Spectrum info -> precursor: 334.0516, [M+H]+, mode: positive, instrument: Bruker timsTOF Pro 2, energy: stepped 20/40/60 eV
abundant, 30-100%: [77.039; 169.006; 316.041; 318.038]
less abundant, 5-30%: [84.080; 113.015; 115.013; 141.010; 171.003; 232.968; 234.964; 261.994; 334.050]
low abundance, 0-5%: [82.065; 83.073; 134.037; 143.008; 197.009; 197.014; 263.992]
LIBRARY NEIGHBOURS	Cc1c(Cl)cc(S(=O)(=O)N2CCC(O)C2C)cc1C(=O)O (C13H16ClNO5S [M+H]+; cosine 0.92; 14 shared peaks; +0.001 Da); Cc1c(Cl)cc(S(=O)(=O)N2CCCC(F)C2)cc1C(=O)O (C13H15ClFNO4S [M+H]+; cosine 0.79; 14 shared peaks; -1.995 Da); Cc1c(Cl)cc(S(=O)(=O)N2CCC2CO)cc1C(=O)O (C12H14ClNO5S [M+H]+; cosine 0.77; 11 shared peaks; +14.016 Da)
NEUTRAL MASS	333.0438
FORMULA	C13H16ClNO5S
PRECURSOR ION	C13H17ClNO5S+
FRAGMENTS	316.041 C13H15ClNO4S+; 261.994 C9H9ClNO4S+; 232.968 C8H6ClO4S+; 169.006 C8H6ClO2+; 141.010 C7H6ClO+; 113.015 C6H6Cl+; 84.080 C5H10N+; 77.039 C6H5+
RDBE	6
SMILES	O=S(=O)(c1cc(Cl)c(C)c(C(=O)O)c1)N1CCCC(O)C1
